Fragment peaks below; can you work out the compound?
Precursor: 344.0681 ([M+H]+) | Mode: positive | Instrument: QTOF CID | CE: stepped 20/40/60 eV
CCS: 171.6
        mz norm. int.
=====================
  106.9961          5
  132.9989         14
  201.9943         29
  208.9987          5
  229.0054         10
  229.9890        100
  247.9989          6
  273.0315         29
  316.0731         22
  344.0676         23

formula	C14H12F3N3O2S
groups	amide; lactam; benzene ring; piperazine; thiazole; trifluoromethyl
smiles	CC1C(=O)NCCN1C(=O)c1cccc2sc(C(F)(F)F)nc12
